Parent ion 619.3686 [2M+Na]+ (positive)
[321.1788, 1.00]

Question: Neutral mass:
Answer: 298.1893
Question: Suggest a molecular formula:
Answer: C15H26N2O4
Question: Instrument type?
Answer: Bruker timsTOF Pro 2
Question: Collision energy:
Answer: stepped 20/40/60 eV
Question: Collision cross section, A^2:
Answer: 240.8
